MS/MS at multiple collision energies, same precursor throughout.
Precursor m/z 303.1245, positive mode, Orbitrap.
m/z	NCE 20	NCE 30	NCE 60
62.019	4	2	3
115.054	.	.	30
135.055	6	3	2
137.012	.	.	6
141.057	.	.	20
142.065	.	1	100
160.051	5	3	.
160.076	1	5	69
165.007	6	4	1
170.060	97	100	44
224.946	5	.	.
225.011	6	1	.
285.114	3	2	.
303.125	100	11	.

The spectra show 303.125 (C18H15N4O+) as the strongest signal at low energy, with 142.065 (C10H8N+) taking its place at high energy.
1. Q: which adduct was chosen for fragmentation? [M+H]+
2. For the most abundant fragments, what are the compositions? 170.060 C11H8NO+, 142.065 C10H8N+, 141.057 C10H7N+
3. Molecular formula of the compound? C18H14N4O
4. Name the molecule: MKI-1
5. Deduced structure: c1cc(C(=O)Nc2nc3ccccc3[nH]2)cc(-n2cccc2)c1
